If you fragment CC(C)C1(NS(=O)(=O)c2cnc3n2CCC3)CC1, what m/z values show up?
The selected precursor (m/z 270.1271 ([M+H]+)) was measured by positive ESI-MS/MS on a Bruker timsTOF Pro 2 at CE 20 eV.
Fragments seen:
**Major (30-100%)** 155.0279 [C6H7N2OS+]; 171.0225 [C6H7N2O2S+]
**Moderate (5-30%)** 98.0969 [C6H12N+]; 270.1273 [C12H20N3O2S+]; 173.0383 [C6H9N2O2S+]; 99.1046 [C6H13N+]; 188.0493 [C6H10N3O2S+]; 157.0434
CCS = 164.7
